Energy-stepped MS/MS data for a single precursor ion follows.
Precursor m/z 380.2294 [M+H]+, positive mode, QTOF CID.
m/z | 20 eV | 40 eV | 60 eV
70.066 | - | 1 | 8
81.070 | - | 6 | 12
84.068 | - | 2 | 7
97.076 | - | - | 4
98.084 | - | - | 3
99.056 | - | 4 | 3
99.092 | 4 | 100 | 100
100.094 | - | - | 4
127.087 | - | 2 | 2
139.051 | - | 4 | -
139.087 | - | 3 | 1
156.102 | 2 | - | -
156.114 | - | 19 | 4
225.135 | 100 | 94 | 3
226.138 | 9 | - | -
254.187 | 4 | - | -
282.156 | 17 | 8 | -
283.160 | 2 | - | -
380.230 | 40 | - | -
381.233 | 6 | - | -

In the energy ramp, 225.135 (C10H17N4O2+) starts as the base peak and 99.092 (C5H11N2+) ends as it.
Question: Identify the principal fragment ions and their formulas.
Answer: 282.156 C12H20N5O3+, 225.135 C10H17N4O2+, 156.114 C7H14N3O+, 99.092 C5H11N2+, 81.070 C6H9+
Question: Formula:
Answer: C18H29N5O4
Question: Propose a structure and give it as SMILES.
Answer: o1nc(NC(=O)CN2CCN(C(=O)CNC(=O)CCC(C)C)CC2)cc1C
Question: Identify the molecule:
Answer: 4-methyl-N-[2-(4-{[(5-methyl-1,2-oxazol-3-yl)carbamoyl]methyl}piperazin-1-yl)-2-oxoethyl]pentanamide
